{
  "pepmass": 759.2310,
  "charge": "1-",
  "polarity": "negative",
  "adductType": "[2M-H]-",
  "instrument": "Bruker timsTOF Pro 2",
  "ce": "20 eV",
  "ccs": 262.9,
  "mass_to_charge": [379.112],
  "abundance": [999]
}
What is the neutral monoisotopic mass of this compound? 380.1195. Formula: C21H20N2O3S. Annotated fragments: 379.112 C21H19N2O3S-.
